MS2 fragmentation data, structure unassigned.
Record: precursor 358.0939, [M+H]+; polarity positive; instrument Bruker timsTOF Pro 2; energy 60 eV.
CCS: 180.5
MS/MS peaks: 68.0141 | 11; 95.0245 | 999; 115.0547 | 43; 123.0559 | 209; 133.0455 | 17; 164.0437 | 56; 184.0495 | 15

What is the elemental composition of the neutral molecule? C16H15ClF3N3O
Structure, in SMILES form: CCn1cc(C(=O)NC2(c3cc(C(F)(F)F)ccc3Cl)CC2)cn1
